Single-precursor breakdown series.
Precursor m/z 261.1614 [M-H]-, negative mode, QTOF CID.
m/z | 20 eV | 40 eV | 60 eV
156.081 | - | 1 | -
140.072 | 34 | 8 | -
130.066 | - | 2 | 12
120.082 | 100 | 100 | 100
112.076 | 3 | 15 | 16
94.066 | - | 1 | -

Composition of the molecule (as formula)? C15H22N2O2. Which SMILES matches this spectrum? CCCNC(=O)CCC(=O)Nc1c(C)cccc1C.
